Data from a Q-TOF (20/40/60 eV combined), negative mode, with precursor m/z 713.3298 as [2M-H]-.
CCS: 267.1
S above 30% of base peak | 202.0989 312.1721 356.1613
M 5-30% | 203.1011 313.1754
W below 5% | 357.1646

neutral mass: 357.1689
formula: C19H23N3O4
fragments: 356.1613 C19H22N3O4-, 312.1721 C18H22N3O2-, 202.0989 C11H12N3O-
smiles: O=C(O)C(C(=O)Nc1ccc2[nH]c(C3CCCO3)nc2c1)C1CCCC1
